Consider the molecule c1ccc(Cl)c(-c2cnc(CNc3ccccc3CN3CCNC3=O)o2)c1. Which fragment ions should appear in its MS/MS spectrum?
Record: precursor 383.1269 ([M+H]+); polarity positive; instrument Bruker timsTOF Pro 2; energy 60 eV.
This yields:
**STRONG, >30%** 91.0549 99.0561 118.0660 125.0163 137.0162
**MEDIUM, 5-30%** 102.0472 117.0582 129.0582 130.0653 180.0219
CCS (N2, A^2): 190.6
